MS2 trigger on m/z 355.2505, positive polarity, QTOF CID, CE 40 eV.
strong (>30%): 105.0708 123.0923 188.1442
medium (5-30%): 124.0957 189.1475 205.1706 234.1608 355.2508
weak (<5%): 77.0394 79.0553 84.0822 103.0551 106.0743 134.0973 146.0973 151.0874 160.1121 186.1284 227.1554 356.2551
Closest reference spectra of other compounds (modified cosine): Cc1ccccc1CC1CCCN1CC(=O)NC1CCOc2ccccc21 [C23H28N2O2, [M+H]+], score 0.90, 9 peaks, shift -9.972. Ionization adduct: [M+H]+. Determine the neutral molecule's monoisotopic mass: 354.2420. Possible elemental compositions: C13H32ClFN8 (+2.8 ppm), C15H32F2N4O3 (-2.9 ppm), C21H30N4O (+3.6 ppm), C17H35FO6 (+4.1 ppm); 22 CHNOPSFCl formulas within 10 ppm. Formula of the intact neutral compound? C21H30N4O. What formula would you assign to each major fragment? 234.1608 C13H20N3O+; 205.1706 C13H21N2+; 188.1442 C13H18N+; 186.1284 C13H16N+; 146.0973 C10H12N+; 134.0973 C9H12N+; 123.0923 C7H11N2+; 105.0708 C8H9+. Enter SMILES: Cc1n[nH]c(C)c1C(C)C(=O)NC1CCN(CCc2ccccc2)CC1.
